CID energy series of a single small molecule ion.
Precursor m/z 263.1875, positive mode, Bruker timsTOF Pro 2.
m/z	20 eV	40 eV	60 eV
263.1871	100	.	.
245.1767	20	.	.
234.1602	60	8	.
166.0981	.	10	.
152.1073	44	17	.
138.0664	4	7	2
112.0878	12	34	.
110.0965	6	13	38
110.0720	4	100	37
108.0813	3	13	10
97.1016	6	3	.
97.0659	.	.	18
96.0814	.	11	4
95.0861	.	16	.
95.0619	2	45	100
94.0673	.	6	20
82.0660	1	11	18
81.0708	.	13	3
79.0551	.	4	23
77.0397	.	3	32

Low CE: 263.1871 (C14H23N4O+) most intense. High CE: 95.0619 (C5H7N2+) most intense.
Precursor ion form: [M+H]+
Can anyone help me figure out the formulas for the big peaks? 245.1767 C14H21N4+, 234.1602 C13H20N3O+, 166.0981 C8H12N3O+, 152.1073 C9H14NO+, 112.0878 C5H10N3+, 110.0965 C7H12N+, 110.0720 C5H8N3+, 108.0813 C7H10N+
Which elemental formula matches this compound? C14H22N4O
Structural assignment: Cc1n[nH]c(C)c1NC(=O)C1CC1C1CCNCC1
